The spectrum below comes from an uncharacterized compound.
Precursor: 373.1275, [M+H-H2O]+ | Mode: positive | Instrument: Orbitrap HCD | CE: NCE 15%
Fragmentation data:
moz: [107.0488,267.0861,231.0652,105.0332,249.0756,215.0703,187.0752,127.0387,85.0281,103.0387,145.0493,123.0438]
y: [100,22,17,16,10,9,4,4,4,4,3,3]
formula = C20H22O8
smiles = O=C(OCC1OC(Oc2ccccc2CO)C(O)C(O)C1O)c1ccccc1
name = Populin
